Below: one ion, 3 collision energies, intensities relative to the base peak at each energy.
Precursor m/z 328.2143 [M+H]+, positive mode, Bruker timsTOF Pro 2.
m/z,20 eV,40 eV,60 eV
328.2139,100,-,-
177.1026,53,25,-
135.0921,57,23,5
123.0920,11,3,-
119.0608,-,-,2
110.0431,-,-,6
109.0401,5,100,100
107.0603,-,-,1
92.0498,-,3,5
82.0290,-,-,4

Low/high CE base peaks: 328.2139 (C18H26N5O+) / 109.0401 (C5H5N2O+).
MS2 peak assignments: 177.1026 C10H13N2O+; 135.0921 C8H11N2+; 123.0920 C7H11N2+; 109.0401 C5H5N2O+
What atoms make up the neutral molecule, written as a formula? C18H25N5O
2D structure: Cc1c(C(=O)NCc2ncccc2N(C)C)cnn1C1CCCC1
